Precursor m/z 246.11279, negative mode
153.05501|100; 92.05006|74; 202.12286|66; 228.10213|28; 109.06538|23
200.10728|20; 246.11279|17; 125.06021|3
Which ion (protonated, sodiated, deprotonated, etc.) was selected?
[M-H]-
Monoisotopic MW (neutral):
247.1208
Which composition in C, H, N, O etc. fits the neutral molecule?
C14H17NO3
What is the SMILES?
O=C(O)C1CCCCC1C(=O)Nc1ccccc1
Instrument:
Orbitrap ID-X
Energy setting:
NCE 30%
